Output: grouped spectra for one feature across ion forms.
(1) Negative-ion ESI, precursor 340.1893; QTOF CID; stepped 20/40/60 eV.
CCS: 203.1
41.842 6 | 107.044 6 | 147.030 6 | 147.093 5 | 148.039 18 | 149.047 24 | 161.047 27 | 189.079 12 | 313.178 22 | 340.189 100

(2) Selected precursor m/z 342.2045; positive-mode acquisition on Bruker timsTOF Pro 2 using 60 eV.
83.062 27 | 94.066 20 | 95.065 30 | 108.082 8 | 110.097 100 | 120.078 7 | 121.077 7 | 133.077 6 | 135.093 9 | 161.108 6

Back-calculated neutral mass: 341.1966 from 340.1893 as [M-H]-, 341.1972 from 342.2045 as [M+H]+.
{"formula": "C17H23N7O", "fragments": "from the [M-H]- precursor, 313.178 C16H21N6O-; 189.079 C9H9N4O-; 161.047 C7H5N4O-; 149.047 C6H5N4O-; 147.030 C6H3N4O-", "smiles": "Cc1noc2ncnc(NCC3CCCN(C)C3c3cncn3C)c12"}
